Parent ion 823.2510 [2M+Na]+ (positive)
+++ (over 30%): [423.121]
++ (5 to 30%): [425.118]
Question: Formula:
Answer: C20H21ClN4O3
Question: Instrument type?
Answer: Bruker timsTOF Pro 2
Question: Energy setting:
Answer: 60 eV
Question: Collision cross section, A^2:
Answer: 282.5
